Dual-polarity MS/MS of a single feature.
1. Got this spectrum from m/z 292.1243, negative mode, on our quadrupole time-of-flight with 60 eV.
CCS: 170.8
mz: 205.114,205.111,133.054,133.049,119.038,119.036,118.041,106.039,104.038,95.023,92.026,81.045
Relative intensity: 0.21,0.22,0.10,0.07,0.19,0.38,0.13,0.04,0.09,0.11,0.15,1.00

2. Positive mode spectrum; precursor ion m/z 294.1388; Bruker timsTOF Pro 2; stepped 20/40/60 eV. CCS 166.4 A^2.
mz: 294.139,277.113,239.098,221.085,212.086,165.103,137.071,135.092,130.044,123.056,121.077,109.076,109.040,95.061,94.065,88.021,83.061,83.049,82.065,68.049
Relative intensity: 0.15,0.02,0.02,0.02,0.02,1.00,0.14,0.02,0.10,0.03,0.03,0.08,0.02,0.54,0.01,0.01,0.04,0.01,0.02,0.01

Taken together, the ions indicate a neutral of 293.1316 from 292.1243 as [M-H]-; 293.1315 from 294.1388 as [M+H]+.
FORMULA	C13H19N5OS
FRAGMENTS	from the [M+H]+ precursor, 165.103 C9H13N2O+; 137.071 C7H9N2O+; 130.044 C4H8N3S+; 109.076 C6H9N2+; 95.061 C5H7N2+
SMILES	CCc1nsc(NC2CCCOC2c2cnn(C)c2)n1
NAME	3-ethyl-N-[(2R,3S)-2-(1-methyl-1H-pyrazol-4-yl)oxan-3-yl]-1,2,4-thiadiazol-5-amine
